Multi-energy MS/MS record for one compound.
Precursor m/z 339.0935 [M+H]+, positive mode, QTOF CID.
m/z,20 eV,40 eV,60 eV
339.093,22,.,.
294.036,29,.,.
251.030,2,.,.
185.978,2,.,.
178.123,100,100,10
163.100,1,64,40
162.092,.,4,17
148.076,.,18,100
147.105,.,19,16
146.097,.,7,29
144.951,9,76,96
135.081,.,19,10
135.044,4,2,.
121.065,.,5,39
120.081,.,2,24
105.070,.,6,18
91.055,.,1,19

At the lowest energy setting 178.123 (C11H16NO+) is the base peak; at the highest, 148.076 (C9H10NO+) is.
For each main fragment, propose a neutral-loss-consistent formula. 294.036 C14H13ClNO2S+; 178.123 C11H16NO+; 162.092 C10H12NO+; 148.076 C9H10NO+; 147.105 C10H13N+; 146.097 C10H12N+; 144.951 C5H2ClOS+; 135.081 C9H11O+. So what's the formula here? C16H19ClN2O2S. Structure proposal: COc1ccc(C(CN(C)C)NC(=O)c2sccc2Cl)cc1.
